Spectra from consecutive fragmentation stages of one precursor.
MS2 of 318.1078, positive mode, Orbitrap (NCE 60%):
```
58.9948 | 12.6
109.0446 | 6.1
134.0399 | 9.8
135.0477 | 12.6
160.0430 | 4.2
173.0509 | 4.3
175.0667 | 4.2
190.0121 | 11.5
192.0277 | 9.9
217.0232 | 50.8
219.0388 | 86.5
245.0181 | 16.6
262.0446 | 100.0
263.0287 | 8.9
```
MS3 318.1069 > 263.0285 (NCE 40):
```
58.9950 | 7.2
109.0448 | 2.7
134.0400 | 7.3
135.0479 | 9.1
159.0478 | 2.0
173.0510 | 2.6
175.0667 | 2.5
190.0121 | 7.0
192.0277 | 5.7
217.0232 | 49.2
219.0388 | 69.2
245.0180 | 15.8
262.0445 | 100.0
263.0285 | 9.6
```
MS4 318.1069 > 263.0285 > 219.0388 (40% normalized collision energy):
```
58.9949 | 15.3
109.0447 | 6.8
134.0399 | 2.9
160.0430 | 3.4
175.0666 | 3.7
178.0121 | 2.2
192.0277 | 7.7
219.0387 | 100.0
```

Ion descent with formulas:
C16H17FN3OS+ -(CH10FN)-> C15H7N2OS+
{"adduct": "[M+H]+", "formula": "C16H16FN3OS", "smiles": "CC(C)(C)NC(=O)c1csc2nc(-c3ccc(F)cc3)cn12"}
